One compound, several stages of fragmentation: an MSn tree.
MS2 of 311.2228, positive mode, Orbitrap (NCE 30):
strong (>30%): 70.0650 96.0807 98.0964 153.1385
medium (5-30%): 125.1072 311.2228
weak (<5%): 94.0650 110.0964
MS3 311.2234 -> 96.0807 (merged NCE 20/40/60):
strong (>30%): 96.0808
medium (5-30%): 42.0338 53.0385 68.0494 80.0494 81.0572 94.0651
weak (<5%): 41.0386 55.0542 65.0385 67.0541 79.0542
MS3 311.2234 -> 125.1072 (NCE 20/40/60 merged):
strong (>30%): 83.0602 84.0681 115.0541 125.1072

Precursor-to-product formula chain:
C19H27N4+ -(C13H17N3)-> C6H10N+
C19H27N4+ -(C12H14N2)-> C7H13N2+
1. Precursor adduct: [M+H]+
2. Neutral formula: C19H26N4
3. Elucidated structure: n1(C2CN(C3CCN(C)CC3)C2)c(C2CC2)nc2ccccc21
